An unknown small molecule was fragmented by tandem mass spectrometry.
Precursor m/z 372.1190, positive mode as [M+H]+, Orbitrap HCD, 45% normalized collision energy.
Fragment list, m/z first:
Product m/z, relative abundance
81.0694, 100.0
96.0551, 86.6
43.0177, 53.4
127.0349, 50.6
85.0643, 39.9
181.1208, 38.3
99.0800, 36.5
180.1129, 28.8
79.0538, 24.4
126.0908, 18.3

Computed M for [M+H]+: 372.1190 - 1.0073 = 371.1117
Formula: C16H19F2N3O3S, +0.6 ppm, RDBE 8 (one of 56 candidates at 5 ppm).
Identify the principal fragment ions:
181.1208 C9H15N3O+, loss of C7H5F2O2S
127.0349 C7H5F2+, loss of C9H15N3O3S
99.0800 C6H11O+, loss of C10H9F2N3O2S
96.0551 C4H6N3+, loss of C12H14F2O3S
85.0643 C5H9O+, loss of C11H11F2N3O2S
81.0694 C6H9+, loss of C10H11F2N3O3S
43.0177 C2H3O+, loss of C14H17F2N3O2S
Possible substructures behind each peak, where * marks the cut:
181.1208 *Nc1cnn(CC2CCCCO2)c1
127.0349 *Cc1cc(F)ccc1F
99.0800 *CC1CCCCO1
96.0551 *Cn1cc(N*)cn1
Structure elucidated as c1(F)ccc(F)c(CS(=O)(=O)Nc2cnn(CC3CCCCO3)c2)c1; its formula is C16H19F2N3O3S.
